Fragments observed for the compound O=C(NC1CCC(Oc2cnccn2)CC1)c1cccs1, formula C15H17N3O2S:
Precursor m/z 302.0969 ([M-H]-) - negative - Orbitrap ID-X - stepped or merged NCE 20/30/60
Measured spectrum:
**strong [above 30% of base peak]** 228.114, 145.076 [C9H9N2-]
**medium [5-30%]** 57.975, 155.028, 109.040 [C5H5N2O-], 141.012, 302.097 [C15H16N3O2S-]
**weak [below 5%]** 41.998 [CNO-]
